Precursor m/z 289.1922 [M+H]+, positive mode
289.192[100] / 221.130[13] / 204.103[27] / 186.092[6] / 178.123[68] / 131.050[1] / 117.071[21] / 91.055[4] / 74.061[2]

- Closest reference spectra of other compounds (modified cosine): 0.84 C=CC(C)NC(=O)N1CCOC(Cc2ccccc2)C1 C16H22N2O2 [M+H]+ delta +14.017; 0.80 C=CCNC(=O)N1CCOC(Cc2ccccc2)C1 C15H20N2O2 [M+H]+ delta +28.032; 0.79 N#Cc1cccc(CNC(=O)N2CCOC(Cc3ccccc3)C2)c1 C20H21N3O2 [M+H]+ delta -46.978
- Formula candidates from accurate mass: C14H25FN2O3 (0.0 ppm), C16H29ClO2 (-2.4 ppm), C17H24N2O2 (+4.0 ppm), C14H25F5 (-9.4 ppm); 13 CHNOPSFCl formulas within 10 ppm
- Elemental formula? C17H24N2O2
- Compound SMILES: CC(NC(=O)N1CCOC(Cc2ccccc2)C1)C1CC1
- Assigned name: 2-benzyl-N-(1-cyclopropylethyl)morpholine-4-carboxamide
- Which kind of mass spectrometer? Bruker timsTOF Pro 2
- Energy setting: 20 eV
- CCS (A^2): 167.6
